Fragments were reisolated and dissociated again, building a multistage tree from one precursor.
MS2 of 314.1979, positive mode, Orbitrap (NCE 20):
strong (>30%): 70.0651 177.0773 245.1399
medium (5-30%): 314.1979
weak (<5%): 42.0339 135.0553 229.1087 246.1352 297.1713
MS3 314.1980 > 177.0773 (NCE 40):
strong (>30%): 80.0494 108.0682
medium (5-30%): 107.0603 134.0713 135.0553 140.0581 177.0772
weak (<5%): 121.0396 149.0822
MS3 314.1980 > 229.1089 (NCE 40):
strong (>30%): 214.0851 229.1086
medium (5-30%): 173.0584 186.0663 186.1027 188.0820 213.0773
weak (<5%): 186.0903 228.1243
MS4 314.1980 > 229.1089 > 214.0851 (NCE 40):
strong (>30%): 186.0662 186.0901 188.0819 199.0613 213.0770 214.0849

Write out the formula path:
C17H24N5O+ -(C9H15N)-> C8H9N4O+
C17H24N5O+ -(C5H11N)-> C12H13N4O+ -(CH3)-> C11H10N4O+
adduct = [M+H]+
formula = C17H23N5O
smiles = CN(c1cc(-c2nc(C3(N)CCC3)no2)ccn1)C1CCCC1
